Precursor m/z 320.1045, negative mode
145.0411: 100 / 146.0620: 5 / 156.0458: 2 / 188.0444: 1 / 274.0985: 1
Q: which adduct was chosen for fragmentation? [M-H]-
Which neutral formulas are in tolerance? C18H15N3O3 (+1.4 ppm), C12H21Cl2N5O (-1.7 ppm), C11H12FN9O2 (+6.2 ppm), C9H22F2N3O3PS (+9.4 ppm); 52 CHNOPSFCl formulas within 10 ppm
Molecular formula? C18H15N3O3
Give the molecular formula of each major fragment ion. 146.0620 C9H8NO-; 145.0411 C8H5N2O-
Structural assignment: O=C(NC1c2ccccc2CC1O)c1nc2ccccc2c(=O)[nH]1
Name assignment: N-[(1S,2R)-2-hydroxy-2,3-dihydro-1H-inden-1-yl]-4-oxo-3,4-dihydroquinazoline-2-carboxamide
Instrument: Bruker timsTOF Pro 2
Collision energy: 40 eV
Collision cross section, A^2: 180.6
